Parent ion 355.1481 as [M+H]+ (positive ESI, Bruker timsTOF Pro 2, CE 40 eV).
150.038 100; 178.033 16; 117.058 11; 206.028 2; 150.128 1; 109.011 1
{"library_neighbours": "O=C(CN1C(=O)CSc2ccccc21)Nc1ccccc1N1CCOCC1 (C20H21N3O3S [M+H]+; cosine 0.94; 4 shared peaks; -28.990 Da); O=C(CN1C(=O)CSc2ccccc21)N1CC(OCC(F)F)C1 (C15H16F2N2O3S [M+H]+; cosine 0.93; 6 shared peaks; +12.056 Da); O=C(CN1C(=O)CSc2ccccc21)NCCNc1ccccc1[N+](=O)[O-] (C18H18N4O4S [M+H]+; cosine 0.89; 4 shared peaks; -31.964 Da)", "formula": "C20H22N2O2S", "fragments": "178.033 C9H8NOS+; 150.038 C8H8NS+; 117.058 C8H7N+", "smiles": "CCN(C(=O)CN1C(=O)CSc2ccccc21)c1cc(C)ccc1C"}
